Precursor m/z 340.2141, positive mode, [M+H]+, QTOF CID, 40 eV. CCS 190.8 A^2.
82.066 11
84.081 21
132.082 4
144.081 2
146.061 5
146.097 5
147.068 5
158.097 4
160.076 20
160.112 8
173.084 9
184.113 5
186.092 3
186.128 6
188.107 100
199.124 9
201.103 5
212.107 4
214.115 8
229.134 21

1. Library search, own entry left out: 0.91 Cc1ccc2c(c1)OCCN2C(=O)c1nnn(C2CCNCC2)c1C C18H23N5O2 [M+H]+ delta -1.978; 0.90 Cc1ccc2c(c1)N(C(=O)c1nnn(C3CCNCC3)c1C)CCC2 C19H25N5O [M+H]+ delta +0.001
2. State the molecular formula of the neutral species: C19H25N5O
3. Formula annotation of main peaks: 160.076 C10H10NO+, 84.081 C5H10N+, 82.066 C5H8N+
4. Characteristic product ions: 84.081 = tetrahydropyridinium (piperidine type)
5. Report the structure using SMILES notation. Cc1ccc2c(c1)CCCN2C(=O)c1nnn(C2CCNCC2)c1C
